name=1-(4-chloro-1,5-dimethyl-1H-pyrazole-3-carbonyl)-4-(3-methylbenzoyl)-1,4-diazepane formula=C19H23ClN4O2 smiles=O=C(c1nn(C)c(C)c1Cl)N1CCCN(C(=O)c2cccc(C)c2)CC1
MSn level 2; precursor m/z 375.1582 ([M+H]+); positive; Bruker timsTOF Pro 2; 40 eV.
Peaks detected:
91.0546 30 C7H7+
119.0496 100 C8H7O+
157.0170 19 C6H6ClN2O+
